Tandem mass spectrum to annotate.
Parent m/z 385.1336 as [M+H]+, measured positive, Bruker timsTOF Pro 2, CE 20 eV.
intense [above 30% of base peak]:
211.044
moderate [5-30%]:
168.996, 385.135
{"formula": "C19H20N4O3S", "groups": "amide, sulfone, benzene ring", "smiles": "c1ccc(S(=O)(=O)CCC)c(C(=O)Nc2cccc(-c3ncn(C)n3)c2)c1", "name": "N-[3-(1-methyl-1H-1,2,4-triazol-3-yl)phenyl]-2-(propane-1-sulfonyl)benzamide"}
